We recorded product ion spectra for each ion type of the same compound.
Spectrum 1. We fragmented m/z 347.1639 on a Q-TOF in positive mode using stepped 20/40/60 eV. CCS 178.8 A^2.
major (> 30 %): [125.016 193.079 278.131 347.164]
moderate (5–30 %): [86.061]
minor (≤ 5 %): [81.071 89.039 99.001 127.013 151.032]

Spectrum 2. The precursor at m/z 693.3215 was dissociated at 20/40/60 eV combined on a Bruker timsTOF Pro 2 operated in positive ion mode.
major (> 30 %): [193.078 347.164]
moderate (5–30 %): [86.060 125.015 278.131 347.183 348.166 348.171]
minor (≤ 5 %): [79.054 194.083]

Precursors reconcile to 346.1566 from 347.1639 as [M+H]+; 346.1571 from 693.3215 as [2M+H]+.
formula: C18H23ClN4O
fragments: from the [M+H]+ precursor, 278.131 C16H21ClNO+, 193.079 C12H14Cl+, 151.032 C9H8Cl+, 125.016 C7H6Cl+, 86.061 C4H8NO+
smiles: CN(C(=O)CCn1cncn1)C(c1ccc(Cl)cc1)C1CCCC1
name: N-[(4-chlorophenyl)(cyclopentyl)methyl]-N-methyl-3-(1H-1,2,4-triazol-1-yl)propanamide
